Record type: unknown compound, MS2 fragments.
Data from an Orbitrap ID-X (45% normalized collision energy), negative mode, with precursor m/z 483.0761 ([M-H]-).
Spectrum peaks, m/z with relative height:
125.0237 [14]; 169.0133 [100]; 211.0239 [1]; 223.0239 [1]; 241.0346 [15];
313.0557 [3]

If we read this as [M-H]-, the neutral should be 483.0761 + 1.0073 = 484.0834 Da.
250 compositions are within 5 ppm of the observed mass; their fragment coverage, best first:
C17H20N6O7S2 -0.2 ppm, 100%
C22H14F2N4O7 +0.7 ppm, 100%
C20H20O14 -4.0 ppm, 100%
Candidate C20H20O14 preferred (-4.0 ppm, RDBE 11); candidates such as C17H20N6O7S2 achieve the same coverage only with more heteroatom kinds.
Assigned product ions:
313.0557 C13H13O9-, loss of C7H6O5
241.0346 C10H9O7-, loss of C10H10O7
169.0133 C7H5O5-, loss of C13H14O9; gallate
125.0237 C6H5O3-, loss of C14H14O11
Identity: Hamamelitannin, C20H20O14, structure C(=O)(OCC1(O)C(O)OC(COC(=O)c2cc(O)c(O)c(O)c2)C1O)c1cc(O)c(O)c(O)c1.
What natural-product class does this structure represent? Shikimates and Phenylpropanoids / Phenolic acids (C6-C1) / Gallotannins
Producer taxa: Hamamelis virginiana, Castanea crenata
